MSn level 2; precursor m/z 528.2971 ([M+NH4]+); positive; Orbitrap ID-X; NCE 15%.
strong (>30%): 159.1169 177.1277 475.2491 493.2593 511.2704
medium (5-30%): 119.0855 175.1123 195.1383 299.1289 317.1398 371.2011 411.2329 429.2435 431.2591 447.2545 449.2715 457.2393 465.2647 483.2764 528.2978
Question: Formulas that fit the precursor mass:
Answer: C18H33F3N10O4 (-1.1 ppm), C22H40ClFN4O6 (+2.4 ppm), C30H38O7 (+3.0 ppm), C18H39ClN10O3S (+3.3 ppm); 108 CHNOPSFCl formulas within 5 ppm
Question: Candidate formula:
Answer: C30H38O7
Question: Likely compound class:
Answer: Lipids and lipid-like molecules > Prenol lipids
Question: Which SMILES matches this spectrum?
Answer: C=C1C(=O)OC2CC(C)C3(O)C=C(C(C)=O)C4(CC3CC12)C(=O)OC1CC(C)C(CCC(C)=O)=CCC14
Question: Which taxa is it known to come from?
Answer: Xanthium strumarium, Xanthium pungens
